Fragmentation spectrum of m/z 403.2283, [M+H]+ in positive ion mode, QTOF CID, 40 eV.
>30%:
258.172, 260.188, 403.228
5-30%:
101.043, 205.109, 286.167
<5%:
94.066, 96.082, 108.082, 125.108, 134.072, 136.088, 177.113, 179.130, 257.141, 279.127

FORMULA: C20H30N6OS
SMILES: CN1CC2CN(c3cc4c(nn3)CCN(C(=O)NCC3CCCS3)C4)CC2C1
